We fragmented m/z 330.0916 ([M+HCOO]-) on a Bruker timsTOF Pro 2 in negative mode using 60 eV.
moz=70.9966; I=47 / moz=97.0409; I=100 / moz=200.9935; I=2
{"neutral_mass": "285.0936", "formula": "C15H15N3OS", "smiles": "C#CCNC(=O)NCc1sc(-c2ccccc2)nc1C"}
